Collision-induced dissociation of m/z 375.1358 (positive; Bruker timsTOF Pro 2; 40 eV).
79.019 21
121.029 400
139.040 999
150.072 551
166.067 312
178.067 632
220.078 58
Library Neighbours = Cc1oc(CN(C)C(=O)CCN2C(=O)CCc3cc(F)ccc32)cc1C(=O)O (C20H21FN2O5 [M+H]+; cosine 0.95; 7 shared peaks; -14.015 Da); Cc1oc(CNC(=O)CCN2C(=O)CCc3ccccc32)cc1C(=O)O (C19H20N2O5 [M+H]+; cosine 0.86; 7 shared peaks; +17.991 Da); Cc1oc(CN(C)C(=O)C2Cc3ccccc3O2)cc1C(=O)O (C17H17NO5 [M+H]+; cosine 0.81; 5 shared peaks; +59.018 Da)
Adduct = [M+H]+
Candidate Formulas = C19H19FN2O5 (+1.9 ppm), C20H20F2N2OS (+5.6 ppm), C18H22F3O3P (+7.1 ppm); 117 CHNOPSFCl formulas within 10 ppm
Formula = C19H19FN2O5
Precursor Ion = C19H20FN2O5+
Fragments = 178.067 C10H9FNO+, 166.067 C9H9FNO+, 150.072 C9H9FN+
Smiles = Cc1oc(CNC(=O)CCN2C(=O)CCc3cc(F)ccc32)cc1C(=O)O
